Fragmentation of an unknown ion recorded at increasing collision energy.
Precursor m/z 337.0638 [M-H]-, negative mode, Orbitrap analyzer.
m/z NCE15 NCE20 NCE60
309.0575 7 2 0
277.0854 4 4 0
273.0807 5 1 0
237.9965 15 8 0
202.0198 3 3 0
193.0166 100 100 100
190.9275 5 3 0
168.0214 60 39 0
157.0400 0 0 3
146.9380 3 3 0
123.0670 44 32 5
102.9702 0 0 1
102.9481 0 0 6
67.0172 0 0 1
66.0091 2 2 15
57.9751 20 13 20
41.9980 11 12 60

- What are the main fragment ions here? 168.0214 C8H7ClNO-, 66.0091 C2N3-, 57.9751 CNS-, 41.9980 CNO-
- Provide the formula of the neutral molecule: C13H15ClN6OS
- Tentative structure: CCCn1nnc(NC(=S)NC(=O)c2ccc(C)cc2Cl)n1
